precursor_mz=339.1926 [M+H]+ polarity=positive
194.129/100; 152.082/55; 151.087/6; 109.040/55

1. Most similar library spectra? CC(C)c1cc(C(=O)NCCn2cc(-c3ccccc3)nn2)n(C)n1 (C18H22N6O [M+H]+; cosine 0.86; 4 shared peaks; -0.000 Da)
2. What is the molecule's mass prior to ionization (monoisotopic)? 338.1855
3. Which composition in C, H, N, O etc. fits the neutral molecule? C18H22N6O
4. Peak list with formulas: 194.129 C10H16N3O+, 152.082 C7H10N3O+, 151.087 C8H11N2O+, 109.040 C5H5N2O+
5. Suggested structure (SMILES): Cc1c(C(=O)NCCn2cc(-c3ccccc3)nn2)cnn1C(C)C
6. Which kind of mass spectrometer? Orbitrap ID-X
7. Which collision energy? NCE 15/20/60 merged
